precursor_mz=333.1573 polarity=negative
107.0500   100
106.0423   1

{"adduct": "[M+HCOO]-", "candidate_formulas": "C10H23F3N4S (-1.6 ppm), C15H20N4O2 (+1.6 ppm), C15H28OS2 (+3.3 ppm), C10H21ClN8 (+4.6 ppm); 14 CHNOPSFCl formulas within 10 ppm", "formula": "C15H20N4O2", "smiles": "Cc1ccccc1OC(C)CNC(=O)Nc1cnn(C)c1", "name": "3-(1-methyl-1H-pyrazol-4-yl)-1-[2-(2-methylphenoxy)propyl]urea", "instrument": "Bruker timsTOF Pro 2", "collision_energy": "40 eV", "ccs": "186.8"}
